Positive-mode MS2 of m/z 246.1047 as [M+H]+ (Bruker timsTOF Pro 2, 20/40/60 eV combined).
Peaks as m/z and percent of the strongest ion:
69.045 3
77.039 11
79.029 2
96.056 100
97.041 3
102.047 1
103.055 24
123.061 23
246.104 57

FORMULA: C13H12FN3O
RDBE: 9
SMILES: CC(C(=O)Nc1cnccn1)c1ccccc1F
